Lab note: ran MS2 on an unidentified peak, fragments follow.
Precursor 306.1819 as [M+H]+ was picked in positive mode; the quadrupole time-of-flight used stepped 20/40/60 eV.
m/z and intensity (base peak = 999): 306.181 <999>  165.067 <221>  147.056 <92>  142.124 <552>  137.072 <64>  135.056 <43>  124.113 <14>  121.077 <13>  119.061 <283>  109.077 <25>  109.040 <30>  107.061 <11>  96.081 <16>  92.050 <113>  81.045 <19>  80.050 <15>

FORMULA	C16H23N3O3
SMILES	O=C(c1c[nH]nc1C1CCOC1)N1CCC2OCCCC2C1
NAME	4-{octahydro-2H-pyrano[3,2-c]pyridine-6-carbonyl}-3-(oxolan-3-yl)-1H-pyrazole
